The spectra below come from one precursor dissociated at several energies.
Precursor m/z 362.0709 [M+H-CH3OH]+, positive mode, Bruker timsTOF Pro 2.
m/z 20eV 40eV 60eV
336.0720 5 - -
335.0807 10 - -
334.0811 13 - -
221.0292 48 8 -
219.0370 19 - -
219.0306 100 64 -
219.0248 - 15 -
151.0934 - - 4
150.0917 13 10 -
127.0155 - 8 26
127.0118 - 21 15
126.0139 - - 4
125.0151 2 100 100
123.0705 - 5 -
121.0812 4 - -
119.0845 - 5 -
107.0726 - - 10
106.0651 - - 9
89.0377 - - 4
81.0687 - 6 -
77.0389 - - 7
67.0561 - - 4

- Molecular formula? C18H20ClN3O3S
- Structure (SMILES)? COC(=O)C1(NC(=O)c2cnn(Cc3ccccc3Cl)c2)CCSCC1
